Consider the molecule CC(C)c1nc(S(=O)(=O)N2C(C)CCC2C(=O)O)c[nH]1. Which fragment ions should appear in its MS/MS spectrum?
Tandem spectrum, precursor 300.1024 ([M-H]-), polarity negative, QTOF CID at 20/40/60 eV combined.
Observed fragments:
# MZ	INTENSITY	Ion
94.054	12	C5H6N2-
108.070	7	C6H8N2-
109.078	100	C6H9N2-
124.065	4
125.072	6
173.039	85	C6H9N2O2S-
256.112	2	C11H18N3O2S-
300.102	76	C12H18N3O4S-
Collision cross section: 164.6
